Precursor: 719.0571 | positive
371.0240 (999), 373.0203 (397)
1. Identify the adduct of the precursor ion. [2M+Na]+
2. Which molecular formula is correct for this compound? C16H13ClN2O3S
3. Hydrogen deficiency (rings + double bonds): 11
4. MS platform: Bruker timsTOF Pro 2
5. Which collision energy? 20 eV
6. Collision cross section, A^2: 250.4
